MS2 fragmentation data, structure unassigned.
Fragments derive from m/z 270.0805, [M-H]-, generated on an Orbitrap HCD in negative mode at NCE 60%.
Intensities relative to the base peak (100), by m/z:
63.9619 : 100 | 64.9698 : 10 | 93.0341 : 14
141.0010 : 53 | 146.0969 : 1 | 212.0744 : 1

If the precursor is [M-H]-, then M = 270.0805 + 1.0073 = 271.0878 Da.
Q: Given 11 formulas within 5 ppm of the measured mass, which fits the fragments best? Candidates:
C12H17NO4S -0.2 ppm, 100%
C7H18ClN5O2S +3.0 ppm, 91%
C9H15F2NO6 +3.8 ppm, 30%
C9H18FNO5S -4.4 ppm, 61%
Chosen: C12H17NO4S. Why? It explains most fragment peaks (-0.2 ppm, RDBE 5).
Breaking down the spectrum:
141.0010 C6H5O2S-, loss of C6H11NO2
93.0341 C6H5O-, loss of C6H11NO3S
64.9698 HO2S-, loss of C12H15NO2
63.9619 O2S-, loss of C12H16NO2
What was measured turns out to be c1ccc(S(=O)(=O)N(CC(=O)O)CC(C)C)cc1, i.e. C12H17NO4S.
